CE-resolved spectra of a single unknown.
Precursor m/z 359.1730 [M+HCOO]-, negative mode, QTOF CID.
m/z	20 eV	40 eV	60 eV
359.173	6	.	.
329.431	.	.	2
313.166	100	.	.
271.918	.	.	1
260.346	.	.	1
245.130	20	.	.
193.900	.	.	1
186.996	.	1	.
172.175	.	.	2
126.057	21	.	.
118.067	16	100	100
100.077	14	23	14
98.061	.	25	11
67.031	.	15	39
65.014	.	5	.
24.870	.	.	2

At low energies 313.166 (C17H21N4O2-) dominates the spectrum; 118.067 (C8H8N-) does so at high energies.
Question: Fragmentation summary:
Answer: 313.166 C17H21N4O2-; 245.130 C14H17N2O2-; 126.057 C6H8NO2-; 118.067 C8H8N-; 100.077 C5H10NO-; 98.061 C5H8NO-; 67.031 C3H3N2-
Question: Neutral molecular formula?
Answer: C17H22N4O2
Question: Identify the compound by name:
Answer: 3-[(1-hydroxycyclobutyl)methyl]-1-({4-[(1H-pyrazol-1-yl)methyl]phenyl}methyl)urea
Question: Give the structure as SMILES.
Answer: O=C(NCc1ccc(Cn2cccn2)cc1)NCC1(O)CCC1
